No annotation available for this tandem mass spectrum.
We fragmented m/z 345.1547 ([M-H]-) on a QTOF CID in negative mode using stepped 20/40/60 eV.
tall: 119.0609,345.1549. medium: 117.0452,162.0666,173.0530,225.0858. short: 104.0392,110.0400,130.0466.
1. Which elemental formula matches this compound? C15H21F3N4O2
2. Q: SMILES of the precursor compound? COC1(C(F)(F)F)CCN(C(=O)NC2CCCc3cn[nH]c32)CC1
